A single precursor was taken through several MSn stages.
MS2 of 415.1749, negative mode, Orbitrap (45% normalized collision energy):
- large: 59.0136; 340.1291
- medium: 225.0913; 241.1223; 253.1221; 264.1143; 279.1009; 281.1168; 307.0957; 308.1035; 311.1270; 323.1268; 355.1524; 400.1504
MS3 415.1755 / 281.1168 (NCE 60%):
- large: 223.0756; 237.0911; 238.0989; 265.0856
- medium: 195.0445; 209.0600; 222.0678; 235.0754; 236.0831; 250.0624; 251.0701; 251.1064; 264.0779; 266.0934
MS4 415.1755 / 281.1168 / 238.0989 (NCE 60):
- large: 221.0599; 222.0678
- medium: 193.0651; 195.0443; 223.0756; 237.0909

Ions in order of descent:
C23H27O7-, minus C5H10O4 gives C18H17O3-, minus C2H3O gives C16H14O2-
Ion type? [M-H]-. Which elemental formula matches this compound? C23H28O7. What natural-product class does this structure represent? Terpenoids / Diterpenoids / Abeoabietane diterpenoids. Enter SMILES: COC(=O)C1(C)C(=O)C=CC2(C)c3c(O)cc(C(C)C)cc3C(O)C(OC(C)=O)C12.
